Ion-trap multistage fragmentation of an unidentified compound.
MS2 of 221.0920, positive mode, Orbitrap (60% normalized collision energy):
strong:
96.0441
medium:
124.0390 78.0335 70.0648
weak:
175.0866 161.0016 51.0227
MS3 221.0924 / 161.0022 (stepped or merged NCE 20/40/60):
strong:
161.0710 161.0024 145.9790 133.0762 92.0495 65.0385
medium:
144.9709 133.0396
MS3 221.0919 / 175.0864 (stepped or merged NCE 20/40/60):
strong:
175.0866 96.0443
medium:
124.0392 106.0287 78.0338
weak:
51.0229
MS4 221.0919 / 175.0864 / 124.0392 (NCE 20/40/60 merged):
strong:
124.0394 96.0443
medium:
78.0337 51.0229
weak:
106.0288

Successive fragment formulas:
C11H13N2O3+, minus CH2O2 gives C10H11N2O+
Name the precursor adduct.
[M+H]+
Chemical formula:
C11H12N2O3
Compound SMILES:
O=C(O)C1CCCN1C(=O)c1ccccn1
